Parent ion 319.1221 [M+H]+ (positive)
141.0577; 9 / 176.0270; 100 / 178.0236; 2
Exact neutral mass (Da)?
318.1135
Composition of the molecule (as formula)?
C17H19ClN2O2
Can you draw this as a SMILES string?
c12ncccc1c(Cl)ccc2CN1CC(C)C(C(=O)OC)C1
Instrument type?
Bruker timsTOF Pro 2
Energy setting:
40 eV
